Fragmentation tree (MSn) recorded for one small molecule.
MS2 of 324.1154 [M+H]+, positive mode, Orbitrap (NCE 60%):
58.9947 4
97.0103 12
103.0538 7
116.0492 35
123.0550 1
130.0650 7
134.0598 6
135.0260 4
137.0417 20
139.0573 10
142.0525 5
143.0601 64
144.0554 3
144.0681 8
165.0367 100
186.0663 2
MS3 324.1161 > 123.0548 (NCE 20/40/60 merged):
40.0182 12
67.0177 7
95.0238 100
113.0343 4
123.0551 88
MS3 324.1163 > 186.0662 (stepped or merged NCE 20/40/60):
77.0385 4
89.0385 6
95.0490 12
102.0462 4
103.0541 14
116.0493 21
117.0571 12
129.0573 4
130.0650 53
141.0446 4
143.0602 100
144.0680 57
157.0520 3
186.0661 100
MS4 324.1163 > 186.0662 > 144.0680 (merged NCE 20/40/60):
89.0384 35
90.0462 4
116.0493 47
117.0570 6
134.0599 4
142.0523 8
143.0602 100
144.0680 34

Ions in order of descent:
C18H18N3OS+ -(C8H10S)-> C10H8N3O+ -(CNO)-> C9H8N2+
{"formula": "C18H17N3OS", "smiles": "O=C(NN=Cc1c[nH]c2ccccc12)c1csc2c1CCCC2"}
